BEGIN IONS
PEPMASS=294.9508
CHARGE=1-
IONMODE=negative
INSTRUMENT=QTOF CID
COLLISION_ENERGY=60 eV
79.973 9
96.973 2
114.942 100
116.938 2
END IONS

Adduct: [M-H]-
Formula: C12H6Cl2N2OS
Fragments: 114.942 C4ClS-, 79.973 C4S-
Groups: amide, nitrile, benzene ring, thiophene, aryl chloride
Smiles: N#Cc1cccc(NC(=O)c2cc(Cl)sc2Cl)c1
